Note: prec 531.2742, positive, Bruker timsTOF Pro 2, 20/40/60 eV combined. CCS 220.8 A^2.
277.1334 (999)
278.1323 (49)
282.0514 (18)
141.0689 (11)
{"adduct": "[2M+Na]+", "formula": "C13H19FN2O2", "smiles": "CC(C)n1cccc1C(=O)N1CC(F)CC1CO", "name": "[(2S,4S)-4-fluoro-1-[1-(propan-2-yl)-1H-pyrrole-2-carbonyl]pyrrolidin-2-yl]methanol"}
